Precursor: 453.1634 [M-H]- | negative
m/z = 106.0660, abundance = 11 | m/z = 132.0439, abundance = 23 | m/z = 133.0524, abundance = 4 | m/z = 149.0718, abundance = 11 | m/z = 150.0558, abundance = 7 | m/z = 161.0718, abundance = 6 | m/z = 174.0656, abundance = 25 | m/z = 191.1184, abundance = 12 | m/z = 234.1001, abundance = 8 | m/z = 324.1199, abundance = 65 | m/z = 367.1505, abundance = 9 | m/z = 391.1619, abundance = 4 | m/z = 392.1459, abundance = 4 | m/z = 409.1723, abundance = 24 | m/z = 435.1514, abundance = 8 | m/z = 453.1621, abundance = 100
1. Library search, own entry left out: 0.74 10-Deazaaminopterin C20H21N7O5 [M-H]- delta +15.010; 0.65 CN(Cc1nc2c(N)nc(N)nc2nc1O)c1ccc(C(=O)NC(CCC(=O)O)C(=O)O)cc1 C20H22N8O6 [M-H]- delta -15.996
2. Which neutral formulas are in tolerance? C26H28FO4P (-0.5 ppm), C20H22N8O5 (-1.4 ppm), C13H27N8O8P (+3.8 ppm); 127 CHNOPSFCl formulas within 5 ppm
3. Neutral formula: C20H22N8O5
4. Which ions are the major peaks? 409.1723 C19H21N8O3-; 191.1184 C11H15N2O-; 174.0656 C7H6N6-; 149.0718 C8H9N2O-; 106.0660 C7H8N-
5. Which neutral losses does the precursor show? CO2 (carbon dioxide) to 409.1723
6. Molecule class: Organic acids and derivatives > Carboxylic acids and derivatives > Amino acids, peptides, and analogues
7. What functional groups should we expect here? carboxylic acid, amide, aniline nitrogen, benzene ring, pyrimidine
8. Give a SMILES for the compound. C(=O)(O)CCC(NC(=O)c1ccc(N(C)Cc2cnc3nc(N)nc(N)c3n2)cc1)C(=O)O
9. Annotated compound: methotrexate
10. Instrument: Orbitrap ID-X
11. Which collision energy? NCE 20/30/60 merged
